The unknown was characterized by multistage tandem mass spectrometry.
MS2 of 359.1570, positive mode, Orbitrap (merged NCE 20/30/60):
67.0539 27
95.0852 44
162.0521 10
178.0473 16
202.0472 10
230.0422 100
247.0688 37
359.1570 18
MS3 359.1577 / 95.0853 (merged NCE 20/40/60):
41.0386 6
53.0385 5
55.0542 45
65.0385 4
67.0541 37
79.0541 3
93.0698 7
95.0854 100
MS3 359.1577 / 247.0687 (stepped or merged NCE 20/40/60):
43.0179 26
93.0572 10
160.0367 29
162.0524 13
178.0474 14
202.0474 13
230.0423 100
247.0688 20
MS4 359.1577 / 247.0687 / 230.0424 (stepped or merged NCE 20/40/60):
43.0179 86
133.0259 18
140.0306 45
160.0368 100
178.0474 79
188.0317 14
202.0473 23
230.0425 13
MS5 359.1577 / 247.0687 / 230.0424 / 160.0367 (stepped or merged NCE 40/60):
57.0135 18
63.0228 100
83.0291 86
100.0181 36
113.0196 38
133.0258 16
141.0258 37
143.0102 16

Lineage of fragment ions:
C17H22F3N2O3+, minus C10H11F3N2O3 gives C7H11+
C17H22F3N2O3+, minus C7H12O gives C10H10F3N2O2+, minus H3N gives C10H7F3NO2+, minus C3H2O2 gives C7H5F3N+
ADDUCT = [M+H]+
FORMULA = C17H21F3N2O3
SMILES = N(C(C)=O)c1cc(C(=O)NC2CCC(CO)CC2)cc(C(F)(F)F)c1
